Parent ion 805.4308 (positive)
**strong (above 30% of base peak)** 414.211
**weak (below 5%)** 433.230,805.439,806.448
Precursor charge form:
[2M+Na]+
Suggest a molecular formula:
C19H29N5O4
MS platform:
Bruker timsTOF Pro 2
Which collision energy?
stepped 20/40/60 eV
Collision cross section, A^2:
284.8
